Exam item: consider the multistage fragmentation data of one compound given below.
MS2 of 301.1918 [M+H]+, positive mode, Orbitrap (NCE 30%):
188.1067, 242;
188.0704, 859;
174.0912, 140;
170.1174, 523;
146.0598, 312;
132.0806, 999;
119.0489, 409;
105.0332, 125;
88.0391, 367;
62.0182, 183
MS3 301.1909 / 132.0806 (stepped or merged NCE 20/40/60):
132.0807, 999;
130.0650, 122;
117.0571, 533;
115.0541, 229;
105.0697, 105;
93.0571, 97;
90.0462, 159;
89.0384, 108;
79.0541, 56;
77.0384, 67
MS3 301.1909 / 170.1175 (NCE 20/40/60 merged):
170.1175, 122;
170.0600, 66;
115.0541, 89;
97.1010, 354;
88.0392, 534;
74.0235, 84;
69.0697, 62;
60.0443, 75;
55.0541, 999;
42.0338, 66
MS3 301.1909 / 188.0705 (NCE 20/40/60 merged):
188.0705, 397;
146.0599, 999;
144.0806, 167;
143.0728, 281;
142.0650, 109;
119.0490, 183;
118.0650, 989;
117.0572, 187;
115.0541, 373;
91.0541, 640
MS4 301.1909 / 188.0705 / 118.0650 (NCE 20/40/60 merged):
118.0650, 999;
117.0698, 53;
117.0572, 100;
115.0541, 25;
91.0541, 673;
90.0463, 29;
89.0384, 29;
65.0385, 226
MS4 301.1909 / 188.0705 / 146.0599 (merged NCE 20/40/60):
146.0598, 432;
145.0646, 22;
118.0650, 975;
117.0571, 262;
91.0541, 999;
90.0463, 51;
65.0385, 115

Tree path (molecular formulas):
C18H25N2O2+, minus C9H15NO2 gives C9H10N+
C18H25N2O2+, minus C9H9N gives C9H16NO2+
C18H25N2O2+, minus C7H15N gives C11H10NO2+, minus C3H2O2 gives C8H8N+
C18H25N2O2+, minus C7H15N gives C11H10NO2+, minus C2H2O gives C9H8NO+
Top-ranked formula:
C18H24N2O2
What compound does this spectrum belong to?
N-(cyclohexylmethyl)tryptophan
In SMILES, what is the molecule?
O=C(O)C(Cc1c[nH]c2ccccc12)NCC1CCCCC1
